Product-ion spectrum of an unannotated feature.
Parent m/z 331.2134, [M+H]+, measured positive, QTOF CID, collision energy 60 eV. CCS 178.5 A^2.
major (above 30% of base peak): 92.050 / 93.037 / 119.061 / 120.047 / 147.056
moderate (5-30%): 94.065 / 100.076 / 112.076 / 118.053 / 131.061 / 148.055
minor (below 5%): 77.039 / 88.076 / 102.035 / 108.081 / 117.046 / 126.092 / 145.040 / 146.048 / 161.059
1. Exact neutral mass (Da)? 330.2056
2. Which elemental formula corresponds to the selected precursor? C18H27N4O2+
3. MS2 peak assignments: 147.056 C8H7N2O+; 119.061 C7H7N2+; 118.053 C7H6N2+; 100.076 C5H10NO+; 92.050 C6H6N+
4. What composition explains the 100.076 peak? C5H10NO+
5. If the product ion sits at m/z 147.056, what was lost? C10H20N2O
6. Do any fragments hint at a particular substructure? 100.076 = methylene-morpholinium
7. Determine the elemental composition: C18H26N4O2
8. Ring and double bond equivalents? 8
9. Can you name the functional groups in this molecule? amide; tertiary amine; morpholine; pyrrolidine; pyrimidine
10. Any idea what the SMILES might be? CCC1CN(C(=O)c2cncnc2C2CC2)CC1N1CCOCC1
